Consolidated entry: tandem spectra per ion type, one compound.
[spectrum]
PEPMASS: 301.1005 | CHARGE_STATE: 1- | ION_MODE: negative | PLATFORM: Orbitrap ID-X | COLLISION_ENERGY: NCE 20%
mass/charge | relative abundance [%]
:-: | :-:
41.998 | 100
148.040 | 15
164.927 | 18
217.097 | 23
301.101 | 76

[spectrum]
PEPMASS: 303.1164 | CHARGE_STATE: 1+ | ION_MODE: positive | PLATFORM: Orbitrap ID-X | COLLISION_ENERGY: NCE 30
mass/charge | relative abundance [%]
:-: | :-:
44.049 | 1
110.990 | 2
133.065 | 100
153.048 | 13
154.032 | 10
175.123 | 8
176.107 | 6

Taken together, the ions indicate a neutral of 302.1078 from 301.1005 as [M-H]-, 302.1091 from 303.1164 as [M+H]+.
- Elemental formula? C16H18N2O2S
- For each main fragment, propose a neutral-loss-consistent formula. from the [M+H]+ precursor, 176.107 C11H14NO+, 175.123 C11H15N2+, 154.032 C7H8NOS+, 153.048 C7H9N2S+, 133.065 C9H9O+
- Elucidated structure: CCc1ccc(C(=O)NCCNC(=O)c2cccs2)cc1
